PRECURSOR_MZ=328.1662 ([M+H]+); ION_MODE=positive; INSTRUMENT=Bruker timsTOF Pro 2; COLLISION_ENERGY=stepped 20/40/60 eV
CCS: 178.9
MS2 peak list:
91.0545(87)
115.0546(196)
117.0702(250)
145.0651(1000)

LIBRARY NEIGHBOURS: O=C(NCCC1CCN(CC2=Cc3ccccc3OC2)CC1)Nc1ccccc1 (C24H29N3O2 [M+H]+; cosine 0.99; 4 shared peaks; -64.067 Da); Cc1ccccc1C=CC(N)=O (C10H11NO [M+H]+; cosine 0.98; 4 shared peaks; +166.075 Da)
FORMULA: C18H21N3O3
FRAGMENTS: 145.0651 C10H9O+, 117.0702 C9H9+, 115.0546 C9H7+
SMILES: Cc1noc(C2C(C)OCCN2C(=O)c2ccc3c(c2)CCC3)n1
